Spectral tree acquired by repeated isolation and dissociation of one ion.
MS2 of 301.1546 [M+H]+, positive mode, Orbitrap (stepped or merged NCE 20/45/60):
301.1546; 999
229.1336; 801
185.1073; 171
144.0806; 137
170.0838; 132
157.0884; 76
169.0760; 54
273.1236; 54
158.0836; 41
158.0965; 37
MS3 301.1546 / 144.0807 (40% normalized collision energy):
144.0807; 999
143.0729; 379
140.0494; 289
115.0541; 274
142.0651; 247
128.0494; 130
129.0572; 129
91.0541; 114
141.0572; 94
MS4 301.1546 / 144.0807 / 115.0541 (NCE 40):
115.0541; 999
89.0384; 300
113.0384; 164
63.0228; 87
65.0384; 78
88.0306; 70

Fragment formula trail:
C17H21N2O3+, minus C7H11NO3 gives C10H10N+, minus CH3N gives C9H7+
Composition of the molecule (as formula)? C17H20N2O3. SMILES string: CCOC(=O)c1cnc2ccc(C)cc2c1N1CCOCC1.
